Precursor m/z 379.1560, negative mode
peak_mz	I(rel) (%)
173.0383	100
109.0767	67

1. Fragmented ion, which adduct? [M-H]-
2. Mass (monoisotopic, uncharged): 380.1631
3. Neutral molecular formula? C16H24N6O3S
4. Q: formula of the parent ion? C16H23N6O3S-
5. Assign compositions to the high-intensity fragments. 173.0383 C6H9N2O2S-, 109.0767 C6H9N2-
6. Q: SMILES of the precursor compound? Cc1cc(N2CCCC(NS(=O)(=O)c3c[nH]c(C(C)C)n3)C2=O)n(C)n1
7. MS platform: Bruker timsTOF Pro 2
8. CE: stepped 20/40/60 eV
9. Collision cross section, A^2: 197.9
